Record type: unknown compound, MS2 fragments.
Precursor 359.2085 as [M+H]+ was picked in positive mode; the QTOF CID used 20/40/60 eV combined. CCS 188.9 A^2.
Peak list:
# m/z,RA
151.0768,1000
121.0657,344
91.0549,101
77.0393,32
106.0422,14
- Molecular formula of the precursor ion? C19H27N4O3+
- Assign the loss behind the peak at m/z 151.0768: C10H16N4O
- Which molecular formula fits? C19H26N4O3
- List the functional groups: lactam; methoxy; secondary amine; benzene ring; imidazole
- Elucidated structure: CN1C(=O)CC(CNCc2ccc(OC)cc2OC)C1c1nccn1C
